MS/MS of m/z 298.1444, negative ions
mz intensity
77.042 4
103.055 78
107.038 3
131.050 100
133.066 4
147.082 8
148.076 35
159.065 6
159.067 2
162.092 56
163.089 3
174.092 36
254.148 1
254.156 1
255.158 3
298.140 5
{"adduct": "[M-H]-", "formula": "C18H21NO3", "smiles": "O=C(O)c1ccc(CCC(=O)N2CC3CC=CCC3C2)cc1", "instrument": "Bruker timsTOF Pro 2", "collision_energy": "40 eV", "ccs": "174.7"}
